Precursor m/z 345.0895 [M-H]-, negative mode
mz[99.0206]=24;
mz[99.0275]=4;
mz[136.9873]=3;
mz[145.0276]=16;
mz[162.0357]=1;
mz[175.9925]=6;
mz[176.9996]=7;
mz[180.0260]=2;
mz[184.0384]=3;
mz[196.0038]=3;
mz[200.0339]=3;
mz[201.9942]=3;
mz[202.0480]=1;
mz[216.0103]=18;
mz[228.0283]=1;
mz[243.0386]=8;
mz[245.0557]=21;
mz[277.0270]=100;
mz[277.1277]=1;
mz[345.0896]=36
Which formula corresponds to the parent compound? C15H17F3N2O2S. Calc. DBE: 7. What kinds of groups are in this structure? amide, thioether, benzene ring, trifluoromethyl. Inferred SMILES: NC(=O)CNC(=O)c1cc(C(F)(F)F)ccc1SC1CCCC1. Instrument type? Bruker timsTOF Pro 2. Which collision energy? stepped 20/40/60 eV. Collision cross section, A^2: 177.3.
